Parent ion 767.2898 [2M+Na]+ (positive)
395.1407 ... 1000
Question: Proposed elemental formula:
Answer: C20H24N2O3S
Question: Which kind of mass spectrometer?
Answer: Bruker timsTOF Pro 2
Question: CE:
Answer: 60 eV
Question: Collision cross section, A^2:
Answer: 265.5
